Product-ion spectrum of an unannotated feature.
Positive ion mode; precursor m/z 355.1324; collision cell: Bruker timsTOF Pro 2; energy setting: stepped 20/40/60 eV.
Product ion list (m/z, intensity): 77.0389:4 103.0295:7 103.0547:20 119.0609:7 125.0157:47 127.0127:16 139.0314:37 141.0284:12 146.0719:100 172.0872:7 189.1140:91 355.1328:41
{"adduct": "[M+H]+", "neutral_mass": "354.1247", "precursor_ion": "C19H20ClN4O+", "fragments": "189.1140 C10H13N4+; 172.0872 C10H10N3+; 146.0719 C8H8N3+; 139.0314 C8H8Cl+; 125.0157 C7H6Cl+; 119.0609 C7H7N2+; 103.0547 C8H7+; 103.0295 C6H3N2+", "formula": "C19H19ClN4O", "rdbe": "12", "groups": "amide; aniline nitrogen; nitrile; benzene ring; pyridine; piperazine; aryl chloride", "smiles": "N#Cc1ccnc(N2CCN(C(=O)CCc3ccc(Cl)cc3)CC2)c1"}
